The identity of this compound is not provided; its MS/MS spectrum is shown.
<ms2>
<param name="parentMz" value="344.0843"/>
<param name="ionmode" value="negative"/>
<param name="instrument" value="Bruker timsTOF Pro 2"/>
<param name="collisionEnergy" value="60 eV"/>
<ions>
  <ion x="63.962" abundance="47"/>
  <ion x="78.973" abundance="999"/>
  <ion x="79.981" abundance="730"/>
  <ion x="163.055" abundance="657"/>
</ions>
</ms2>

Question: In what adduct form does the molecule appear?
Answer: [M-H]-
Question: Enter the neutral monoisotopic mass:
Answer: 345.0914
Question: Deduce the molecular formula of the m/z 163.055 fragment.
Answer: C5H11N2O2S-
Question: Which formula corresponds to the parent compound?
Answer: C14H20ClN3O3S
Question: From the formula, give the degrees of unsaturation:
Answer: 6
Question: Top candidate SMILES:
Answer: NS(=O)(=O)C1CCCN(C(=O)NCCc2cccc(Cl)c2)C1
